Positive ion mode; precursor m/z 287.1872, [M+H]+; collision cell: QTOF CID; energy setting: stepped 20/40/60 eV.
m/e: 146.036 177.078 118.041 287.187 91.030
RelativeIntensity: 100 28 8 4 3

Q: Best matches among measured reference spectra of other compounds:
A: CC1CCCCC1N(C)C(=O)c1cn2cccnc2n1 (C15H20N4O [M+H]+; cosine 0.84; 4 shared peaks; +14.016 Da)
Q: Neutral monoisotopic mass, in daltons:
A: 286.1794
Q: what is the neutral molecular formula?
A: C16H22N4O
Q: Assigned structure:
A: C1CCCCC(N(C)C(=O)c2cnn3cccnc23)CC1
Q: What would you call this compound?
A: N-cyclooctyl-N-methylpyrazolo[1,5-a]pyrimidine-3-carboxamide
